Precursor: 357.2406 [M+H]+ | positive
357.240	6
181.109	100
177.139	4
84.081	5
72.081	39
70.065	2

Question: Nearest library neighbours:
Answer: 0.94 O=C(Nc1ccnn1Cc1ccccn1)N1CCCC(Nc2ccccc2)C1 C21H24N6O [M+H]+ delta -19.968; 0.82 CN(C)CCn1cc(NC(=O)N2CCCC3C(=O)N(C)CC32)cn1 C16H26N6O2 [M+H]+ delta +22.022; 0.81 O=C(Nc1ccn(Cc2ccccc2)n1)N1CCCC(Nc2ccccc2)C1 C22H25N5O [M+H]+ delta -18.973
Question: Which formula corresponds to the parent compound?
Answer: C19H28N6O
Question: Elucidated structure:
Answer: CN(C)CCn1ccc(NC(=O)N2CCCC(Nc3ccccc3)C2)n1
Question: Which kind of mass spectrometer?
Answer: Bruker timsTOF Pro 2
Question: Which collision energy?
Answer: 20/40/60 eV combined
Question: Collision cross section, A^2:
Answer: 184.2
